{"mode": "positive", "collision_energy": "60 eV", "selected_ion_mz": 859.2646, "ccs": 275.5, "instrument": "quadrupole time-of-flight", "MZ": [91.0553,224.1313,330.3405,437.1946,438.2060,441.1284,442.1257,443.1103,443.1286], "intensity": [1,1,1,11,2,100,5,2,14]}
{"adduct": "[2M+Na]+", "formula": "C21H26N2O3S2", "smiles": "O=S(=O)(NC1CCN(C(=O)Cc2ccc3c(c2)CCCC3)CC1)c1cccs1", "name": "N-{1-[2-(5,6,7,8-tetrahydronaphthalen-2-yl)acetyl]piperidin-4-yl}thiophene-2-sulfonamide"}
